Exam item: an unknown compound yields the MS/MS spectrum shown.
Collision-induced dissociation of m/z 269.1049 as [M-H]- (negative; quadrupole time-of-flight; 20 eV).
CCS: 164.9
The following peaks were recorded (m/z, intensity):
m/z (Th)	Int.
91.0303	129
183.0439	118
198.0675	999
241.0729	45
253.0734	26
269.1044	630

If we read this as [M-H]-, the neutral should be 269.1049 + 1.0073 = 270.1122 Da.
Formula: C14H14N4O2, +1.9 ppm, RDBE 10 (one of 22 candidates at 10 ppm).
Explained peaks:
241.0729 C12H9N4O2-, loss of ethylene (C2H4)
198.0675 C11H8N3O-, loss of C3H5NO
91.0303 C5H3N2-, loss of C9H10N2O2
The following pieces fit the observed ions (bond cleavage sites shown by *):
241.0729 *N(C(=O)c1cc(C#N)c[nH]1)c1ccc(OC)nc1
91.0303 *c1cc(C#N)c[nH]1
Identified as 4-cyano-N-ethyl-N-(6-methoxypyridin-3-yl)-1H-pyrrole-2-carboxamide (C14H14N4O2); SMILES: CCN(C(=O)c1cc(C#N)c[nH]1)c1ccc(OC)nc1
